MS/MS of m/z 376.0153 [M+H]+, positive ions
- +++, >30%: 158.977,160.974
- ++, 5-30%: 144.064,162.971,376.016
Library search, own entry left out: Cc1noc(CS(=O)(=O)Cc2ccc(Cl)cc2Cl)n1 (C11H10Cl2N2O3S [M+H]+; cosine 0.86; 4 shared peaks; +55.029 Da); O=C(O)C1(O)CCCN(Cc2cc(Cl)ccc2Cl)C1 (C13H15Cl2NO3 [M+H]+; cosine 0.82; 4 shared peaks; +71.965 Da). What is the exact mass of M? 375.0074. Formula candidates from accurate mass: C13H14Cl2F3NO2S (+1.6 ppm), C10H5F3N7O4P (-3.3 ppm), C12H5F4N5O3S (+8.3 ppm), C10H7F6N5S2 (+8.8 ppm); 160 CHNOPSFCl formulas within 10 ppm. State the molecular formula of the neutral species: C13H14Cl2F3NO2S. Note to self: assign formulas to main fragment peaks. 144.064 C4H9F3NO+. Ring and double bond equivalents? 5. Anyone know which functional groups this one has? amide; alcohol; thioether; benzene ring; trifluoromethyl; aryl chloride. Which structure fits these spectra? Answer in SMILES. N(CCC(O)C(F)(F)F)C(=O)CSCc1ccc(Cl)cc1Cl. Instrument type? Bruker timsTOF Pro 2. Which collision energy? 20 eV. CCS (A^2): 171.6.
